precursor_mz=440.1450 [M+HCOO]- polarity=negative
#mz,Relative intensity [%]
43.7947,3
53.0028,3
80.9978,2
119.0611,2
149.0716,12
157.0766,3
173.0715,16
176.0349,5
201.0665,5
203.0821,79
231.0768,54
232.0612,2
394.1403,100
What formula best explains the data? C21H21N3O5. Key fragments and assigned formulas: 394.1403 C21H20N3O5-; 231.0768 C12H11N2O3-; 203.0821 C11H11N2O2-; 201.0665 C11H9N2O2-; 176.0349 C9H6NO3-; 173.0715 C10H9N2O-; 157.0766 C10H9N2-; 149.0716 C8H9N2O-. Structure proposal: O=C(Nc1cnc2c(c1)COCC2)C1CC(=O)N(c2ccc3c(c2)OCCO3)C1. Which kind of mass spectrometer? Orbitrap ID-X. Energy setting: NCE 15/20/60 merged.
